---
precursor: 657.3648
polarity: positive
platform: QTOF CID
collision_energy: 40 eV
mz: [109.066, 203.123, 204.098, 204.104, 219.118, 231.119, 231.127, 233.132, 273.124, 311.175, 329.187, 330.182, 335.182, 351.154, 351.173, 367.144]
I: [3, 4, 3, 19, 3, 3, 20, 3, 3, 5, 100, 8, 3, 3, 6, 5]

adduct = [2M+H]+
formula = C19H24N2O3
precursor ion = C38H49N4O6+
rdbe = 9
smiles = Cc1cc(OC2CCN(C)C2=O)ccc1NC(=O)C1CC1C1CC1
